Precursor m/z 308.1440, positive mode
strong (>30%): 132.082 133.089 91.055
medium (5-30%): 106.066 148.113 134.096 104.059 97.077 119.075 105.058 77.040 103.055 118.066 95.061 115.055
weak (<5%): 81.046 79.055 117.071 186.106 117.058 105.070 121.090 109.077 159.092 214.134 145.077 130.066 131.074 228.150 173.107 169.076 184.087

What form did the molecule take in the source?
[M+H]+
Formula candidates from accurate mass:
C10H16F3N7O (-0.4 ppm), C23H17N (+2.0 ppm), C15H21N3O2S (+4.2 ppm), C14H23ClFNO3 (+5.5 ppm), C13H23FNO4P (+6.0 ppm); 32 CHNOPSFCl formulas within 10 ppm
What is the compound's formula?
C15H21N3O2S
Molecular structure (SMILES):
CN(c1cccc(C(C)C)c1)S(=O)(=O)c1c(C)cnn1C
Which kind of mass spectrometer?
Bruker timsTOF Pro 2
CE:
60 eV
